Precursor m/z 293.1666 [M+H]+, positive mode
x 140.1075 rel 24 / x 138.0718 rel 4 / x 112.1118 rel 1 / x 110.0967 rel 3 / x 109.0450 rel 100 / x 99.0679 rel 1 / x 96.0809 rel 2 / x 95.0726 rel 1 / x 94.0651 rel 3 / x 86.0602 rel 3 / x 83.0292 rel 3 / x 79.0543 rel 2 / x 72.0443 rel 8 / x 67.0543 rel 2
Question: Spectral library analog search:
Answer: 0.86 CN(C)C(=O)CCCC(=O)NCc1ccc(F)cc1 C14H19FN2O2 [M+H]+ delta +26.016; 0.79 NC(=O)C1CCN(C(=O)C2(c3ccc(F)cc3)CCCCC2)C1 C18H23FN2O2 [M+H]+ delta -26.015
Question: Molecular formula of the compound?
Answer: C16H21FN2O2
Question: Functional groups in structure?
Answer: amide; tertiary amine; benzene ring; morpholine; aryl fluoride
Question: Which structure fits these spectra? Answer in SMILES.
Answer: O=C(CN1CCOC(C2CC2)C1)NCc1ccccc1F
Question: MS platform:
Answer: Bruker timsTOF Pro 2
Question: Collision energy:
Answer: 40 eV
Question: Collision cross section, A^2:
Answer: 172.9
